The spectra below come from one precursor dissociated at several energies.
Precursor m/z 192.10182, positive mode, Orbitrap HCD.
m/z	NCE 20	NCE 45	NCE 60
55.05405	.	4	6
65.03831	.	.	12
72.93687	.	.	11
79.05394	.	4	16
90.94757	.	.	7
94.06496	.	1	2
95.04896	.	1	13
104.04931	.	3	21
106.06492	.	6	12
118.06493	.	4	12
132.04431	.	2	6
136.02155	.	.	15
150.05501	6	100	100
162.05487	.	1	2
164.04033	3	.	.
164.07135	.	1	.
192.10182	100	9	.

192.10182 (C11H14NO2+) dominates at low energy and 150.05501 (C8H8NO2+) at high energy.
ADDUCT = [M+H]+
FRAGMENTS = 150.05501 C8H8NO2+, 118.06493 C8H8N+, 106.06492 C7H8N+, 104.04931 C7H6N+, 95.04896 C6H7O+, 79.05394 C6H7+
FORMULA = C11H13NO2
SMILES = O=C(O)c1cccc(N2CCCC2)c1
